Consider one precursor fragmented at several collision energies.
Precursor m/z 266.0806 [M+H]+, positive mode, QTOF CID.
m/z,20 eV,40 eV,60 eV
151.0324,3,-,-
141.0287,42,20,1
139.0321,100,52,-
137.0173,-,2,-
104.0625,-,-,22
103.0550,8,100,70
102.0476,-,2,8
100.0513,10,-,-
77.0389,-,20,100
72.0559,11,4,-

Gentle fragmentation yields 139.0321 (C8H8Cl+) as the main ion, while stronger fragmentation makes 77.0389 (C6H5+) the main ion.
1. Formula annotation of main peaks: 139.0321 C8H8Cl+, 104.0625 C8H8+, 103.0550 C8H7+, 77.0389 C6H5+
2. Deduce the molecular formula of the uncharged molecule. C11H12ClN5O
3. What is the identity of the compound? N-[1-(3-chlorophenyl)ethyl]-2-(1H-1,2,3,4-tetrazol-1-yl)acetamide
4. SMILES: CC(NC(=O)Cn1cnnn1)c1cccc(Cl)c1
